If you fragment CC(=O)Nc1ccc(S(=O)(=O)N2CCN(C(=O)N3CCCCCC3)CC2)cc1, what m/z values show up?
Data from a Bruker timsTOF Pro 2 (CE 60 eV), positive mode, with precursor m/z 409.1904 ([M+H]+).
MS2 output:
65.0387  0.05 C5H5+ | 69.0702  0.04 C5H9+ | 70.0652  0.15 C4H8N+ | 79.0537  0.09 C6H7+ | 81.0698  0.26 C6H9+ | 83.0507  0.03 C5H7O+ | 83.0858  0.90 C6H11+ | 84.0811  0.07 C5H10N+ | 92.0493  0.06 C6H6N+ | 93.0342  0.09 C6H5O+ | 97.0653  0.03 C6H9O+ | 98.0967  1.00 C6H12N+ | 100.1120  0.03 C6H14N+ | 108.0445  0.22 C6H6NO+ | 120.0447  0.06 C7H6NO+ | 126.0914  0.96 C7H12NO+ | 134.0599  0.30 C8H8NO+ | 143.1183  0.12 C7H15N2O+
